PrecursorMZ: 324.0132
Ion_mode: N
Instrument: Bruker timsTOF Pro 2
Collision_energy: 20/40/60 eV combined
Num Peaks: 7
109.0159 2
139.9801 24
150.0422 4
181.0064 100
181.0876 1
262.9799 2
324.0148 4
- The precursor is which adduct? [M-H]-
- Which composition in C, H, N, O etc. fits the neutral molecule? C12H9ClFN5OS
- What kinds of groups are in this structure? thioether; benzene ring; aryl fluoride; aryl chloride
- Structure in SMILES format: Cc1nn2c(SCc3cc(Cl)ccc3F)nnc2nc1O
